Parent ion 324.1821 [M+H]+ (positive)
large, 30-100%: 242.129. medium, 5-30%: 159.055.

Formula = C18H21N5O
Precursor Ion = C18H22N5O+
Fragments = 242.129 C14H16N3O+, 159.055 C9H7N2O+
Smiles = Cc1nccn1CC1CCCN1C(=O)c1ccc2c(c1)ncn2C
Instrument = Orbitrap ID-X
Collision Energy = NCE 30%
